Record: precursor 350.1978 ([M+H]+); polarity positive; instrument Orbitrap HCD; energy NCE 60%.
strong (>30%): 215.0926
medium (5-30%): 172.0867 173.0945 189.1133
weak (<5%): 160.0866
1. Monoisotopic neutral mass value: 349.1903
2. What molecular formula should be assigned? C20H23N5O
3. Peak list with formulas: 215.0926 C11H11N4O+, 189.1133 C10H13N4+, 173.0945 C10H11N3+, 172.0867 C10H10N3+
4. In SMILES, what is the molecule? Cn1nc(-c2cccnc2)cc1CNC(=O)NCCCc1ccccc1
